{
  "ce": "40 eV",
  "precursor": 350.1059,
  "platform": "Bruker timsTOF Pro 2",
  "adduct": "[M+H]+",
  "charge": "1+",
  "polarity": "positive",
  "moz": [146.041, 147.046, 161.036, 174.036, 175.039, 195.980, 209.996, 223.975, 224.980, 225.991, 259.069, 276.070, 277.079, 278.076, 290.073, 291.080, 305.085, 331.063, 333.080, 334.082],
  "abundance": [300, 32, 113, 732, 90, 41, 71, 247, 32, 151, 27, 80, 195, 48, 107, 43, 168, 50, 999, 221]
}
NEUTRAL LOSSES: H3N (ammonia) to 333.080
FORMULA: C18H12FN5O2
GROUPS: amide; benzene ring; pyridine; pyrazole; aryl fluoride
SMILES: NC(=O)c1n[nH]c2ccc(NC(=O)c3cnc4ccc(F)cc4c3)cc12
